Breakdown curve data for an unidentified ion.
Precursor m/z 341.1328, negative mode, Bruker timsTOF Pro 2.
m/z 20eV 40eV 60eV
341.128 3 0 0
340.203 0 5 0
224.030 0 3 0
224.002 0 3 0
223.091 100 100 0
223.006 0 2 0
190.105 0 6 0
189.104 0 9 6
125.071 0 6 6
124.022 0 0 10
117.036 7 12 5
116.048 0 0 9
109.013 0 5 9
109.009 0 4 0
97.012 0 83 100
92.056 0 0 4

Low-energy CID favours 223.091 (C11H15N2OS-), whereas high-energy CID favours 97.012 (C5H5S-).
- Anyone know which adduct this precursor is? [M-H]-
- Neutral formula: C19H22N2O2S
- Identify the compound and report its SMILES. Cc1ccc(CNC(=O)C2CCCN2C(=O)Cc2ccccc2)s1
